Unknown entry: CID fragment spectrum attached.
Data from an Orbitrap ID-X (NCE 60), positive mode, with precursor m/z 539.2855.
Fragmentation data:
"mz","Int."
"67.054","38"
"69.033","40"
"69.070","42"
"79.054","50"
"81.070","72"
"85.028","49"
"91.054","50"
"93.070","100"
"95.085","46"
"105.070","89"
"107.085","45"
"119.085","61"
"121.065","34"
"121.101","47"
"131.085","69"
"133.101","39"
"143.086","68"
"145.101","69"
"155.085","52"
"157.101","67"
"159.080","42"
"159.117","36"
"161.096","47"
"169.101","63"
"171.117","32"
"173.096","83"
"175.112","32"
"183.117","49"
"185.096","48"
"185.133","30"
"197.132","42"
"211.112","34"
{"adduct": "[M+H]+", "formula": "C28H42O10", "smiles": "CC(=O)OC12CC(C)C(O)C1C=C(COC1OC(CO)C(O)C(O)C1O)CCC1C(C=C(C)C2=O)C1(C)C"}
